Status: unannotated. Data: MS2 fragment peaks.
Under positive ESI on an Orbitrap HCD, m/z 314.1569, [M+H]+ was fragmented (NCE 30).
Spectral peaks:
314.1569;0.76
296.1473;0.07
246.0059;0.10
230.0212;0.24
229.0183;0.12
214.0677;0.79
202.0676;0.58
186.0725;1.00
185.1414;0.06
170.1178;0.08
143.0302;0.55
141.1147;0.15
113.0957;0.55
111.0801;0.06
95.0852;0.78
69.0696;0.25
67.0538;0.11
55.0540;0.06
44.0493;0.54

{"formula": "C16H21F2NO3", "smiles": "CN(CC1(C)CCOCC1)C(=O)COc1ccc(F)c(F)c1", "name": "2-(3,4-difluorophenoxy)-N-methyl-N-[(4-methyloxan-4-yl)methyl]acetamide"}
